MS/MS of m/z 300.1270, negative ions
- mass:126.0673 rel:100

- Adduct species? [M-H]-
- Candidate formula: C15H16FN5O
- Report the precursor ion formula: C15H15FN5O-
- Which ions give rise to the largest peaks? 126.0673 C5H8N3O-
- What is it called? N-{[3-(2-fluorophenyl)-1H-pyrazol-4-yl]methyl}-5-propyl-1,3,4-oxadiazol-2-amine
- What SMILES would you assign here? CCCc1nnc(NCc2c[nH]nc2-c2ccccc2F)o1
- Which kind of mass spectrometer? Bruker timsTOF Pro 2
- CE: stepped 20/40 eV
- Collision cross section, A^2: 175.6
